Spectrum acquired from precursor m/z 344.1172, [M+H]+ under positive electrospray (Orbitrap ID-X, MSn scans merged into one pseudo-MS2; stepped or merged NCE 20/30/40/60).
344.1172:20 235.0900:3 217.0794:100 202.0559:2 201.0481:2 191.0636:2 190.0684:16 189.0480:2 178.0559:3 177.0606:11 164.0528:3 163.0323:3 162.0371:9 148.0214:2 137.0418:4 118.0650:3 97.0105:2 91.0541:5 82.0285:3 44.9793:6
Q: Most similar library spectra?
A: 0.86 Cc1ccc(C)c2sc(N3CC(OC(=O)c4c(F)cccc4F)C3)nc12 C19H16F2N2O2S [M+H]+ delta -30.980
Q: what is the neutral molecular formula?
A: C16H17N5O2S
Q: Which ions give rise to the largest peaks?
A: 217.0794 C12H13N2S+, 190.0684 C11H12NS+, 162.0371 C9H8NS+
Q: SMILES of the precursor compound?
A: Cc1ccc(C)c2sc(N3CC(OC(=O)c4cn(C)nn4)C3)nc12
